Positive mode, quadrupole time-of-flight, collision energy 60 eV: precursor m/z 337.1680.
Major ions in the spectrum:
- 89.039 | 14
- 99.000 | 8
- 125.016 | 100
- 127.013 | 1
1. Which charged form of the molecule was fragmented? [M+H]+
2. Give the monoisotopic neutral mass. 336.1605
3. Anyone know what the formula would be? C18H25ClN2O2
4. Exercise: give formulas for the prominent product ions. 125.016 C7H6Cl+; 89.039 C7H5+
5. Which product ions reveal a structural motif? 125.016 = chlorobenzyl
6. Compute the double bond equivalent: 7
7. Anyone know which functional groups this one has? amide, tertiary amine, benzene ring, aryl chloride
8. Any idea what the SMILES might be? O=C(C1CCCOC1)N1CCCN(Cc2ccc(Cl)cc2)CC1
